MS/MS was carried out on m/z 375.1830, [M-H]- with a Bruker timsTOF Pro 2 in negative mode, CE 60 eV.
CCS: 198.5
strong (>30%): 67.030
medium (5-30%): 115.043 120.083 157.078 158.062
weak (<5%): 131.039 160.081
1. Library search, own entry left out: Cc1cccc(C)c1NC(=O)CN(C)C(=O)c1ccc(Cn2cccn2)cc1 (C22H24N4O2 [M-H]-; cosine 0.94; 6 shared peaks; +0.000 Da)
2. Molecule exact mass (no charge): 376.1899
3. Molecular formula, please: C22H24N4O2
4. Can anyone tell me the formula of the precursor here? C22H23N4O2-
5. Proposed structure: CCc1ccccc1NC(=O)CN(C)C(=O)c1ccc(Cn2cccn2)cc1
6. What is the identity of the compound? N-(2-ethylphenyl)-2-(N-methyl-1-{4-[(1H-pyrazol-1-yl)methyl]phenyl}formamido)acetamide
